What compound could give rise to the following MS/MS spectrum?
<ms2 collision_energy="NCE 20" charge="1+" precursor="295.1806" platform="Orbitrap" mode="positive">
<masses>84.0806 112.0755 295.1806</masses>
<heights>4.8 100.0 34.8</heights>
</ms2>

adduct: [M+H]+
formula: C19H22N2O
smiles: O=C(Nc1ccccc1Cc1ccccc1)C1CCNCC1
